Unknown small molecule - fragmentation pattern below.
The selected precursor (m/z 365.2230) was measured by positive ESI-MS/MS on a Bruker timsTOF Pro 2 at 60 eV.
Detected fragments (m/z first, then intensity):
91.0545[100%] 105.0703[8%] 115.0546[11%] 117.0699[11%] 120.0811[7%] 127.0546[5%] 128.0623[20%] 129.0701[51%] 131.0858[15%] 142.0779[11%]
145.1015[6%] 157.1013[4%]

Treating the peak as [M+H]+ leaves a neutral of 365.2230 - 1.0073 = 364.2157 Da.
Elemental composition C23H28N2O2 (+1.8 ppm, RDBE 11), picked from 35 formulas within 10 ppm.
So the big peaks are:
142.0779 C11H10+, loss of C12H19N2O2
131.0858 C10H11+, loss of C13H18N2O2
129.0701 C10H9+, loss of C13H20N2O2
128.0623 C10H8+, loss of C13H21N2O2
117.0699 C9H9+, loss of C14H20N2O2
115.0546 C9H7+, loss of C14H22N2O2
91.0545 C7H7+, loss of C16H22N2O2; benzyl/tropylium
So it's CC(NCC1(c2ccccc2)CCOCC1)C(=O)N1CCc2ccccc21, which fits C23H28N2O2.
